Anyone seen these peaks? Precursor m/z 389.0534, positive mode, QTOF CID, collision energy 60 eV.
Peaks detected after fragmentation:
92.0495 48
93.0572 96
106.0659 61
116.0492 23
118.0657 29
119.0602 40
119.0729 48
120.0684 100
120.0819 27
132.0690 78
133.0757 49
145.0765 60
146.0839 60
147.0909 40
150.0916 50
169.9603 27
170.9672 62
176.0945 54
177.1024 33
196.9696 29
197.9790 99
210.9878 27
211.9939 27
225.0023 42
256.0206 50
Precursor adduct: [M+H]+
Q: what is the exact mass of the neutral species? 388.0456
Composition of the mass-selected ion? C15H22BrN2O3S+
Major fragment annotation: 256.0206 C10H13BrN2O+; 197.9790 C7H7BrN2+; 176.0945 C10H12N2O+; 146.0839 C9H10N2+; 145.0765 C9H9N2+
To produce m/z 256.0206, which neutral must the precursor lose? C5H9O2S
What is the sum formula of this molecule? C15H21BrN2O3S
Equivalents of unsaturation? 6
Putative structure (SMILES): C=CCCCS(=O)(=O)Nc1cc(N2CCOCC2)ccc1Br
